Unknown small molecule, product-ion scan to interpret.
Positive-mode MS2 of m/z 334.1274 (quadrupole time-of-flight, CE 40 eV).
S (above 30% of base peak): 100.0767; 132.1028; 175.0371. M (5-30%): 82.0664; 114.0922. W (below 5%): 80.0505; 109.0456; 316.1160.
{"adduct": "[M+H]+", "neutral_mass": "333.1188", "formula": "C15H18F3NO4", "rdbe": "6", "smiles": "FC(F)(F)Oc1ccc(CC(=O)N2CC(OC)CC2CO)cc1"}
